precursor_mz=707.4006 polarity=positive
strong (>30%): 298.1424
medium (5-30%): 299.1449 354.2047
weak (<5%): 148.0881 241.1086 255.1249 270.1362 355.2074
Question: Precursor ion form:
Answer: [2M+H]+
Question: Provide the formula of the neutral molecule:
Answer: C18H23N7O
Question: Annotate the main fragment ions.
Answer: 354.2047 C18H24N7O+, 298.1424 C14H16N7O+
Question: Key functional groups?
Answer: amide, benzene ring, pyrazole
Question: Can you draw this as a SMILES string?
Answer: CCc1c(C(=O)Nc2cccc(-c3nnnn3C)c2)cnn1C(C)(C)C
Question: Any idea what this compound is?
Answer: 1-tert-butyl-5-ethyl-N-[3-(1-methyl-1H-1,2,3,4-tetrazol-5-yl)phenyl]-1H-pyrazole-4-carboxamide
Question: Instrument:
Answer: Bruker timsTOF Pro 2
Question: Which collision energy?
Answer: 40 eV
Question: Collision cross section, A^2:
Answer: 265.4
